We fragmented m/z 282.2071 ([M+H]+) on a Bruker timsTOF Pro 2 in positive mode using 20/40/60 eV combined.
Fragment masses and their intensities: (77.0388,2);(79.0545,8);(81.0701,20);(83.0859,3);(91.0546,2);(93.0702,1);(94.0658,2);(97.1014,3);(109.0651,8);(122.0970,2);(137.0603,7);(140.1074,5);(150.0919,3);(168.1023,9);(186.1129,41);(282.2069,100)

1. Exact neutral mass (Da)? 281.1991
2. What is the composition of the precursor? C16H28NO3+
3. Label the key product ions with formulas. 186.1129 C9H16NO3+; 168.1023 C9H14NO2+; 109.0651 C7H9O+; 81.0701 C6H9+; 79.0545 C6H7+
4. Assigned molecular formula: C16H27NO3
5. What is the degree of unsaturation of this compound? 4
6. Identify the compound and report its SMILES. CN(C(=O)C1CCC(C(=O)O)CC1)C1CCC(C)(C)C1
